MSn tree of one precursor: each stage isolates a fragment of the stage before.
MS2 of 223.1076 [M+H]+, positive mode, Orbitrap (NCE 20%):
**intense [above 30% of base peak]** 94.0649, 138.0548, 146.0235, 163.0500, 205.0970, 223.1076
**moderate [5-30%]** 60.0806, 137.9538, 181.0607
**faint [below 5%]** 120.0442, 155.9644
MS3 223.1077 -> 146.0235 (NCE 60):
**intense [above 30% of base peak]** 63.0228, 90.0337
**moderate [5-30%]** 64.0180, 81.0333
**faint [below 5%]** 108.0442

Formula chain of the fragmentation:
C11H15N2O3+ -(C3H11NO)-> C8H4NO2+
formula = C11H14N2O3
smiles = CC(C)NC(=O)Nc1cccc(C(=O)O)c1
